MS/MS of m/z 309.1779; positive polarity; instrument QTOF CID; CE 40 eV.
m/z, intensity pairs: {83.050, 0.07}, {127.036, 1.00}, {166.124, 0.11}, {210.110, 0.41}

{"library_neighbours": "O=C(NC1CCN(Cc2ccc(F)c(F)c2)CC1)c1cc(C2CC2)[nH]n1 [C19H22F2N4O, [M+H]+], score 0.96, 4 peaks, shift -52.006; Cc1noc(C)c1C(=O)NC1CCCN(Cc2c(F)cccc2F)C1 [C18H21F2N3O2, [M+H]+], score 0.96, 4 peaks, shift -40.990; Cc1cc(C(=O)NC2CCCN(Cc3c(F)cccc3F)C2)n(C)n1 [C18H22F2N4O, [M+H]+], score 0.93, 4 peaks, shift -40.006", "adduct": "[M+H]+", "candidate_formulas": "C17H22F2N2O (+2.0 ppm), C12H22F6N2 (+6.2 ppm), C10H25N6O3P (-6.3 ppm); 21 CHNOPSFCl formulas within 10 ppm", "formula": "C17H22F2N2O", "smiles": "CC1(C(=O)NC2CCCN(Cc3c(F)cccc3F)C2)CC1", "name": "N-{1-[(2,6-difluorophenyl)methyl]piperidin-3-yl}-1-methylcyclopropane-1-carboxamide"}
